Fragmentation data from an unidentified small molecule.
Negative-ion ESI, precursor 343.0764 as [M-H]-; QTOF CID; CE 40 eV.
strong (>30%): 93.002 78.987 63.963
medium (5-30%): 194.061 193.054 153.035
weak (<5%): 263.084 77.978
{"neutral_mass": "344.0831", "precursor_ion": "C17H15N2O4S-", "fragments": "93.002 C2H5O2S-, 78.987 CH3O2S-, 63.963 O2S-", "formula": "C17H16N2O4S", "rdbe": "11", "groups": "amide; benzene ring", "smiles": "CS(=O)(=O)CCNC(=O)c1ccc2noc(-c3ccccc3)c2c1"}
